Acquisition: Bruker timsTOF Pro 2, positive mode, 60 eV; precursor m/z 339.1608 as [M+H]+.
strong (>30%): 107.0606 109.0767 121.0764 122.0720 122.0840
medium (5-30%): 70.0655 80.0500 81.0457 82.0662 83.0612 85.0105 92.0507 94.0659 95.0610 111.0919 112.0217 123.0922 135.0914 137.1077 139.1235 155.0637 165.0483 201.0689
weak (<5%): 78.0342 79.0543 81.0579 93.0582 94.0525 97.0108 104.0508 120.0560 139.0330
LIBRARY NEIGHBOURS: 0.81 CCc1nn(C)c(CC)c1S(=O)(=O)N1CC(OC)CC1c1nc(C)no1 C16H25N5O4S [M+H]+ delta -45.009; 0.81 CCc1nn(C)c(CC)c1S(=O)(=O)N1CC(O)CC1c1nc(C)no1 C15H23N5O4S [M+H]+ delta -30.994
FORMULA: C14H22N6O2S
FRAGMENTS: 155.0637 C7H11N2S+, 137.1077 C8H13N2+, 122.0840 C7H10N2+, 122.0720 C6H8N3+, 121.0764 C7H9N2+, 109.0767 C6H9N2+, 107.0606 C6H7N2+, 70.0655 C4H8N+
GROUPS: sulfonamide, pyrazole
SMILES: n1(C)nc(CC)c(S(=O)(=O)NC2CCCn3ncnc32)c1CC
